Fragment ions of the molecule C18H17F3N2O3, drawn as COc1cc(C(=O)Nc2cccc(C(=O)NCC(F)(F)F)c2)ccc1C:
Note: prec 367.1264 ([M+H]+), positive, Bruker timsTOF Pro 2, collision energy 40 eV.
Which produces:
moz:268.097 abundance:8 / moz:245.054 abundance:4 / moz:225.079 abundance:3 / moz:149.061 abundance:100 / moz:146.024 abundance:10 / moz:123.081 abundance:10 /
moz:121.065 abundance:19 / moz:108.058 abundance:6 / moz:106.043 abundance:3 / moz:106.011 abundance:2 / moz:103.018 abundance:2 / moz:91.055 abundance:25
Collision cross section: 197.7
